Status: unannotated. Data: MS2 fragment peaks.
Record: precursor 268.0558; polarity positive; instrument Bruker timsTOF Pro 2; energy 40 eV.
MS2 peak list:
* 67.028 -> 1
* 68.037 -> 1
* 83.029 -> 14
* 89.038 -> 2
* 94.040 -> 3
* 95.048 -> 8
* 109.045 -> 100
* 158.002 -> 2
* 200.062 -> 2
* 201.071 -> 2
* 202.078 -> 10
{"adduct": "[M+H]+", "formula": "C11H10FN3O2S", "smiles": "Cc1c(F)cccc1S(=O)(=O)Nc1ncccn1"}
